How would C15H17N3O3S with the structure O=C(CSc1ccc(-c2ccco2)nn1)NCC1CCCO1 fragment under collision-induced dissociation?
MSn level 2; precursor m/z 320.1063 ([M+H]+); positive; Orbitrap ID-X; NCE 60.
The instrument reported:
# BIG PEAKS (over 30%)
191.0274
# MID-SIZE PEAKS (5 to 30%)
91.0541	219.0226	163.0212
# SMALL PEAKS (up to 5%)
164.0165	105.0334	163.0332	149.0169	135.0264	134.0185	136.0216	147.0553
